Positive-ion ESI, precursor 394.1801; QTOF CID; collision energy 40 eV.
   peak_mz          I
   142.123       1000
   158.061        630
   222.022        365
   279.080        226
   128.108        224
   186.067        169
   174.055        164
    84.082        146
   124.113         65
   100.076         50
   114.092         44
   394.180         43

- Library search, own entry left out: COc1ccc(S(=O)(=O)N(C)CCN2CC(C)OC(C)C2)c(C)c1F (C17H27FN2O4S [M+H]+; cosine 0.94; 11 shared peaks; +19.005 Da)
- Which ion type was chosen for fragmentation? [M+H]+
- Candidate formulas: C19H27N3O4S (+1.5 ppm), C10H28ClN7O7 (-2.7 ppm), C22H23F4NO (+3.2 ppm), C18H30F2NO2PS (+6.4 ppm); 91 CHNOPSFCl formulas within 10 ppm
- Composition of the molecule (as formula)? C19H27N3O4S
- Annotation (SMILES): Cc1nc(-c2ccc(S(=O)(=O)N(C)CCN3CC(C)OC(C)C3)cc2)co1
- What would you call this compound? N-{2-[(2R,6S)-2,6-dimethylmorpholin-4-yl]ethyl}-N-methyl-4-(2-methyl-1,3-oxazol-4-yl)benzene-1-sulfonamide
